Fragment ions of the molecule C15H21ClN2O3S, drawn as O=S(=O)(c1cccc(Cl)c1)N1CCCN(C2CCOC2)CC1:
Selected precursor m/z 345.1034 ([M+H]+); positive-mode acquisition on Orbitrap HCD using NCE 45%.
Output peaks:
```
1) {345.1034, 35.6}
2) {317.0723, 65.7}
3) {275.0620, 37.0}
4) {142.1101, 12.1}
5) {113.1072, 18.3}
6) {113.0834, 43.6}
7) {71.0490, 100.0}
8) {70.0650, 13.6}
```
